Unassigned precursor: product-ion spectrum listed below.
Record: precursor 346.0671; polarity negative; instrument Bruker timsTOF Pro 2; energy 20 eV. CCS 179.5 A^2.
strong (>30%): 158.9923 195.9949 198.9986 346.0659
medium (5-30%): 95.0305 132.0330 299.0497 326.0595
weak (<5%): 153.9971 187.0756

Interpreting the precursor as [M-H]- gives M = 346.0671 + 1.0073, i.e. 347.0744 Da.
Against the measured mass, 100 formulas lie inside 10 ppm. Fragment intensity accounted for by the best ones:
C9H14FN9OS2 -0.9 ppm, 100%
C16H14FN3O3S +1.1 ppm, 100%
C13H15F2N3O4S -2.2 ppm, 100%
C12H18F4NO2PS +3.4 ppm, 100%
C11H15ClFN7OS +3.6 ppm, 100%
Coverage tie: C16H14FN3O3S and C9H14FN9OS2. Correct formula C16H14FN3O3S, mass error +1.1 ppm, RDBE 11.
Peak-by-peak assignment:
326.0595 C16H12N3O3S-, loss of hydrogen fluoride (FH)
158.9923 C6H4FO2S-, loss of C10H9N3O
95.0305 C6H4F-, loss of C10H9N3O3S
Output: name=2-fluoro-N-[5-(2-phenylethyl)-1,3,4-oxadiazol-2-yl]benzene-1-sulfonamide; formula=C16H14FN3O3S; smiles=c1ccccc1CCc1nnc(NS(=O)(=O)c2ccccc2F)o1
